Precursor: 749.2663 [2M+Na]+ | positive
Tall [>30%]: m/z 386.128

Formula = C21H18FN3O2
Fragments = 386.128 C21H18FN3NaO2+
Instrument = Bruker timsTOF Pro 2
Collision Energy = 20 eV
Ccs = 273.4
